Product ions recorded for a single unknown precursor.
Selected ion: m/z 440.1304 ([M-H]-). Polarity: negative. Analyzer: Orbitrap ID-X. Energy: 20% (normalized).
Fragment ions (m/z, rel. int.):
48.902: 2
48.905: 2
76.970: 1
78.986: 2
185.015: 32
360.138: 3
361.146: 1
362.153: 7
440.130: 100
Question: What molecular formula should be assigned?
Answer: C19H27N3O5S2
Question: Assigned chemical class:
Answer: Sulfanilides
Question: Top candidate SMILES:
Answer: CN(CCOc1ccc(NS(C)(=O)=O)cc1)CCc1ccc(NS(C)(=O)=O)cc1
Question: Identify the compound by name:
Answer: Dofetilide
